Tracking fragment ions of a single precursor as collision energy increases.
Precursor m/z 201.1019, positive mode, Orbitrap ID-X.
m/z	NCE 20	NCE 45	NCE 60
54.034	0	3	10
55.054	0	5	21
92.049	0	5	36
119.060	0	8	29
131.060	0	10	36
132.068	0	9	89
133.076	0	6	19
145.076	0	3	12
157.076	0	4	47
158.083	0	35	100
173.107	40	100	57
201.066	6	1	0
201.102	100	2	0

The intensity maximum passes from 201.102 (C12H13N2O+) at low energy to 158.083 (C10H10N2+) at high energy.
Adduct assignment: [M+H-H2O]+. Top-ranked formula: C12H14N2O2. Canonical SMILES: CC(C)(Cc1nc2ccccc2[nH]1)C(=O)O.
